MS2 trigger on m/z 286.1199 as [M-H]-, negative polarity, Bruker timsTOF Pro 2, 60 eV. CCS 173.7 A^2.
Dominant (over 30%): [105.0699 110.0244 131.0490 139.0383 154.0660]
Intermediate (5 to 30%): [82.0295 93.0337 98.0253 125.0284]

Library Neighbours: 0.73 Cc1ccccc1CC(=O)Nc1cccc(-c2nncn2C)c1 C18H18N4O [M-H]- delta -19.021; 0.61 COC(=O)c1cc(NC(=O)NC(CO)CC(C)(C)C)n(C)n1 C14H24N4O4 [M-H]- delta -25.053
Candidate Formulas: C15H17N3O3 (+0.6 ppm), C8H17N9OS (-1.7 ppm), C9H23Cl2N5O (-2.7 ppm), C11H23ClFNO4 (-9.7 ppm); 29 CHNOPSFCl formulas within 10 ppm
Formula: C15H17N3O3
Groups: ester, amide, methoxy, benzene ring, pyrazole
Name: methyl 1-methyl-5-[2-(2-methylphenyl)acetamido]-1H-pyrazole-3-carboxylate
Smiles: COC(=O)c1cc(NC(=O)Cc2ccccc2C)n(C)n1
